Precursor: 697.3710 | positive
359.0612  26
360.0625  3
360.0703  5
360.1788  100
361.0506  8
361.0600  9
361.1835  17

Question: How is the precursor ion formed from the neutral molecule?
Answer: [2M+Na]+
Question: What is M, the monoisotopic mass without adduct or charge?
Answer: 337.1903
Question: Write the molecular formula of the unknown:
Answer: C19H23N5O
Question: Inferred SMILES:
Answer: c1(NC(=O)N(CCC#N)C2CC2)cc(-c2ccccc2)nn1C(C)C
Question: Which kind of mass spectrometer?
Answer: Bruker timsTOF Pro 2
Question: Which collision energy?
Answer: 60 eV
Question: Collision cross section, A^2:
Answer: 257.5
